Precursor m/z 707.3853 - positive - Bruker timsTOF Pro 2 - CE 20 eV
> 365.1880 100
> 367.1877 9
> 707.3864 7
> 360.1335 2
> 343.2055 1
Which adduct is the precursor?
[2M+Na]+
Monoisotopic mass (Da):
342.1977
Formula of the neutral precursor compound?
C17H30N2O3S
